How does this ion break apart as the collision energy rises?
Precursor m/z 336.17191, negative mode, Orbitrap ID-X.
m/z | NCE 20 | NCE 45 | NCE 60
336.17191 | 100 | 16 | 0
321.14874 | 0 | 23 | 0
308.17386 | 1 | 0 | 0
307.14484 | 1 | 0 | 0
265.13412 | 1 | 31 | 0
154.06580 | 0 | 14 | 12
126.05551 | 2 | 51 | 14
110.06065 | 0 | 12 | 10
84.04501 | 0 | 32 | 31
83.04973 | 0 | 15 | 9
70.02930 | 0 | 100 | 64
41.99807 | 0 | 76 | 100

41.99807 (CNO-) becomes the base peak at high energy, while 336.17191 (C20H22N3O2-) holds that role at low energy.
Ionization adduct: [M-H]-
Assigned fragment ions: 321.14874 C19H19N3O2-, 265.13412 C17H17N2O-, 154.06580 C11H8N-, 126.05551 C6H8NO2-, 110.06065 C6H8NO-, 84.04501 C4H6NO-, 83.04973 C5H7O-, 70.02930 C3H4NO-
Which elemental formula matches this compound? C20H23N3O2
Which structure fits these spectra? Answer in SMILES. C1NC(=O)CCC1(C)C(=O)NC(C)c1ccc(-c2cccnc2)cc1
